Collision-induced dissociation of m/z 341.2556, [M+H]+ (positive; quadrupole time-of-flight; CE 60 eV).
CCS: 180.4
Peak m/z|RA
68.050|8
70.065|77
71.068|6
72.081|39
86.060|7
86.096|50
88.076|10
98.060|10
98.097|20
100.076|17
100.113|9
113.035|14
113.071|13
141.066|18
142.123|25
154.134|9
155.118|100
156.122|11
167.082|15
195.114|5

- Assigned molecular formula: C17H32N4O3
- State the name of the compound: N-[3-(morpholin-4-yl)butan-2-yl]-3-oxo-4-propyl-1,4-diazepane-1-carboxamide
- Which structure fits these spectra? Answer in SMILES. C1C(=O)N(CCC)CCCN1C(=O)NC(C)C(C)N1CCOCC1
